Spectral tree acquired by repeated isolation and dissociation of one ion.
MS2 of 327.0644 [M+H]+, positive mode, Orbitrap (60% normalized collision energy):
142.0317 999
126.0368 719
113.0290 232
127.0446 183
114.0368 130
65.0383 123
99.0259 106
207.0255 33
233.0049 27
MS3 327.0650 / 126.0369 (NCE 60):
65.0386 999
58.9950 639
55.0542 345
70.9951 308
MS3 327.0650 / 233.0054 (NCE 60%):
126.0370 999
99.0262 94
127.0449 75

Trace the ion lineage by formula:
C11H17F2N2O3S2+, minus C5H9F2NO3S gives C6H8NS+
C11H17F2N2O3S2+, minus C4H8F2 gives C7H9N2O3S2+
Question: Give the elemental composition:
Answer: C11H16F2N2O3S2
Question: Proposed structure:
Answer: s1cnc(C)c1CCS(=O)(=O)NC(=O)C(C)C(C)(F)F
